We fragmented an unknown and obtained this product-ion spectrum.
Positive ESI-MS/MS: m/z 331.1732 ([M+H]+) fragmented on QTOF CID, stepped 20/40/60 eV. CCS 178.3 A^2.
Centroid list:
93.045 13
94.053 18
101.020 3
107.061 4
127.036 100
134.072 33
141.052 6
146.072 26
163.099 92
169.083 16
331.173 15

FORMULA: C18H20F2N4
SMILES: CC(C)C(NCCc1nnc2ccccn12)c1ccc(F)c(F)c1
